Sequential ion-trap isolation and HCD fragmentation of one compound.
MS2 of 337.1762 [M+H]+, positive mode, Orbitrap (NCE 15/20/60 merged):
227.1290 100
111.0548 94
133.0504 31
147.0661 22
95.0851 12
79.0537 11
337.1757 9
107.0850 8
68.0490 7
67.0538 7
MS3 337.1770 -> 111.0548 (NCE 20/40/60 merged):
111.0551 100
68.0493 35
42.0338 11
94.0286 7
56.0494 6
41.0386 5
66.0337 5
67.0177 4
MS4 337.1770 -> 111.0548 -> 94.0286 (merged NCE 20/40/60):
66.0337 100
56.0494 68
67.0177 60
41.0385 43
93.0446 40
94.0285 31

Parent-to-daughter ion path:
C18H21N6O+ -(C13H14N4)-> C5H7N2O+ -(H3N)-> C5H4NO+
Question: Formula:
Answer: C18H20N6O
Question: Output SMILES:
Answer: Cc1ccnc(OCC23CCCC2CN(c2nccc(C#N)n2)C3)n1
